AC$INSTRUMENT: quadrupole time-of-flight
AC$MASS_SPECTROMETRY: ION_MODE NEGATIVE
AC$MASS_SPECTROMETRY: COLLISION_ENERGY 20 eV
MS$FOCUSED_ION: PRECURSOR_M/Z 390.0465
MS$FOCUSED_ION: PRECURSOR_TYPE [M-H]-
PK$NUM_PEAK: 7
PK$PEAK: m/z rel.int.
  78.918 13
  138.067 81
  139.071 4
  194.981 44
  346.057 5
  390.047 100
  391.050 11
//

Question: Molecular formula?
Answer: C17H18BrN3O3
Question: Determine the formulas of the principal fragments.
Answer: 346.057 C16H17BrN3O-, 194.981 C9H8Br-, 138.067 C6H8N3O-, 78.918 Br-
Question: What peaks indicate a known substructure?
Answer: 78.918 = bromide
Question: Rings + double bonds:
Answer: 10
Question: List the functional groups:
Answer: carboxylic acid, amide, benzene ring, pyrrolidine, pyrazole, aryl bromide
Question: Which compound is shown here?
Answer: rac-(3R,4S)-4-(4-bromophenyl)-1-(1,3-dimethyl-1H-pyrazole-5-carbonyl)pyrrolidine-3-carboxylic acid
Question: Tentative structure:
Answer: N1(C(=O)c2cc(C)nn2C)CC(C(=O)O)C(c2ccc(Br)cc2)C1
